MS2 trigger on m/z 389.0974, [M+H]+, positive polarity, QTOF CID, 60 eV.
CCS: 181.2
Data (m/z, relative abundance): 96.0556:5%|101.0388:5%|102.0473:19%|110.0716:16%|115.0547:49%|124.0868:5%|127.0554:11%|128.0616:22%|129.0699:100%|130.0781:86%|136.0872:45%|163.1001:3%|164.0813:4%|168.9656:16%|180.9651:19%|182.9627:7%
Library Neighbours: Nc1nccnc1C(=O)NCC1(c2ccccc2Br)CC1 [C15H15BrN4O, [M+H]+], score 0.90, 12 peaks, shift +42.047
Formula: C18H21BrN4O
Groups: amide, benzene ring, aryl bromide
Name: N-{[1-(2-bromophenyl)cyclopropyl]methyl}-3-methyl-5H,6H,7H,8H-[1,2,4]triazolo[4,3-a]pyridine-6-carboxamide
Smiles: Cc1nnc2n1CC(C(=O)NCC1(c3ccccc3Br)CC1)CC2
